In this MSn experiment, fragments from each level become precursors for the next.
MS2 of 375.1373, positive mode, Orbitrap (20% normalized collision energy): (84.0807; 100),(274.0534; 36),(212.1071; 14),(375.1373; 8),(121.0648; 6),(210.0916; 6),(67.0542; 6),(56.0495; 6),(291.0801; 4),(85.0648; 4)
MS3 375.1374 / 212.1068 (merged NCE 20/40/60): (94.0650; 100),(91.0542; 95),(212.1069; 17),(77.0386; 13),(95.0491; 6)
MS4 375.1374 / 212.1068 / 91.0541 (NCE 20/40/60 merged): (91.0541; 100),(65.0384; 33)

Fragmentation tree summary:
C19H23N2O4S+, minus C5H9NO3S gives C14H14NO+, minus C7H7NO gives C7H7+
Question: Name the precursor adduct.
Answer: [M+H]+
Question: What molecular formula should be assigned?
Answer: C19H22N2O4S
Question: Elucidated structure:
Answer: O=C(Cc1ccccc1)Nc1ccc(S(=O)(=O)NCC2CCCO2)cc1
Question: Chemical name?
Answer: 2-phenyl-N-(4-{[(tetrahydro-2-furanylmethyl)amino]sulfonyl}phenyl)acetamide
